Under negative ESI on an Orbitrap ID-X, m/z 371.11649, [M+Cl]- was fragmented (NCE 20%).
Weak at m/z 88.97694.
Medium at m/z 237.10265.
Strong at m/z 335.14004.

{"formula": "C20H20N2O3", "smiles": "COC(=O)c1cn(CC(=O)Nc2cccc(C)c2C)c2ccccc12", "name": "methyl1-[2-(2,3-dimethylanilino)-2-oxoethyl]-1H-indole-3-carboxylate"}
